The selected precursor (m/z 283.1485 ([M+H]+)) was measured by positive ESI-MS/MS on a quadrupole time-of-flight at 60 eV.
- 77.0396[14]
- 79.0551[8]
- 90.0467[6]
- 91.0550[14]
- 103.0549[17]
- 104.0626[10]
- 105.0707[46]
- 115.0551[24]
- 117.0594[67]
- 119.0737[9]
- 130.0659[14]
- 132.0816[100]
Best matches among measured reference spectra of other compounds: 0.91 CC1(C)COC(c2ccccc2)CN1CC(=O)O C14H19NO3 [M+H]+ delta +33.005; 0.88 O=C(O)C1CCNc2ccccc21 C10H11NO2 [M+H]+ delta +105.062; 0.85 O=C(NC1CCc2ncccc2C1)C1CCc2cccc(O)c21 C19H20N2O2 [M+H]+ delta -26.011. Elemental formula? C14H22N2O2S. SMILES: c12ccccc1CN(S(=O)(=O)NC(C)C(C)C)CC2. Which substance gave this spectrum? N-(3-methylbutan-2-yl)-1,2,3,4-tetrahydroisoquinoline-2-sulfonamide.
